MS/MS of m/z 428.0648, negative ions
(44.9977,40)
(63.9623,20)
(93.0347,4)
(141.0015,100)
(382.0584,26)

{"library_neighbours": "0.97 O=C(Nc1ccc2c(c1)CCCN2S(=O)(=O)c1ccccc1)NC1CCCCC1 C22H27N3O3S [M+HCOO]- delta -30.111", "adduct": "[M+HCOO]-", "neutral_mass": "383.0661", "formula": "C17H18FNO4S2", "rdbe": "9", "smiles": "c1ccccc1S(=O)(=O)C1CCN(S(=O)(=O)Cc2cccc(F)c2)C1", "instrument": "Orbitrap ID-X, MSn scans merged into one pseudo-MS2", "collision_energy": "NCE 15/20/40/60 merged"}
